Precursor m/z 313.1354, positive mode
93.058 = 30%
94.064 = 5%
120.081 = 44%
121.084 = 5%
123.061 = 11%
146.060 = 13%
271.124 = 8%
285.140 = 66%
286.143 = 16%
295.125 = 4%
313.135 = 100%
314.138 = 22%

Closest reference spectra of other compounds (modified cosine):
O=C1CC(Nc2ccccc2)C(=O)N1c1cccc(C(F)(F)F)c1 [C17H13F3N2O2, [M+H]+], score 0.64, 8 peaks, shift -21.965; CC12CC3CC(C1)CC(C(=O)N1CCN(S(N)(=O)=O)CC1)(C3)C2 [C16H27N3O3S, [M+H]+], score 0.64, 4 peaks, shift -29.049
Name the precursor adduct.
[M+H]+
From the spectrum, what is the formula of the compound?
C18H17FN2O2
Fragment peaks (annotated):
295.125 C18H16FN2O+, 285.140 C17H18FN2O+, 271.124 C16H16FN2O+, 146.060 C9H8NO+, 123.061 C8H8F+, 120.081 C8H10N+, 93.058 C6H7N+
Deduced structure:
O=C1CC(Nc2ccccc2)C(=O)N1CCc1ccccc1F
Which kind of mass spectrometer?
Bruker timsTOF Pro 2
Collision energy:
20 eV
CCS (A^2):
165.4
